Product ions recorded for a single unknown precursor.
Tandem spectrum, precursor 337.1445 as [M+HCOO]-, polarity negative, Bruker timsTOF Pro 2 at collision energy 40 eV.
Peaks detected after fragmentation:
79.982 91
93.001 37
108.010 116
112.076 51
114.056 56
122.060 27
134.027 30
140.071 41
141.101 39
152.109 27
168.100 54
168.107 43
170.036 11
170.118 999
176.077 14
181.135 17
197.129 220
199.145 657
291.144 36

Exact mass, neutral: 292.1457
Formula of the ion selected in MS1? C13H25N2O6S-
Top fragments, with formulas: 199.145 C10H19N2O2-; 197.129 C10H17N2O2-; 170.118 C9H16NO2-
Q: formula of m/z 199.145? C10H19N2O2-
Which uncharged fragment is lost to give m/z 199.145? C3H6O4S
Formula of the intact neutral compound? C12H24N2O4S
Calculate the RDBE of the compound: 2
Substructures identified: amide, alcohol, sulfonamide, piperidine
Molecular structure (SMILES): CCC(O)CNC(=O)C1CCCN(S(=O)(=O)CC)C1
Which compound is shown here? 1-(ethanesulfonyl)-N-[(2R)-2-hydroxybutyl]piperidine-3-carboxamide
